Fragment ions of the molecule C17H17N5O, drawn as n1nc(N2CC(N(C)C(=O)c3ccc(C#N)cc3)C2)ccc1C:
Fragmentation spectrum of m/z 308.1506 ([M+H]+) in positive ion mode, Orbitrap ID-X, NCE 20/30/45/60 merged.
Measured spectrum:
80.0492(6%) = C5H6N+; 93.0445(9%) = C5H5N2+; 95.0601(4%) = C5H7N2+; 107.0602(4%) = C6H7N2+; 116.0493(5%) = C8H6N+;
121.0759(7%) = C7H9N2+; 122.0711(9%) = C6H8N3+; 130.0287(13%) = C8H4NO+; 130.0395(4%) = C7H4N3+; 143.0603(9%) = C9H7N2+;
148.0870(48%) = C8H10N3+; 308.1507(100%) = C17H18N5O+
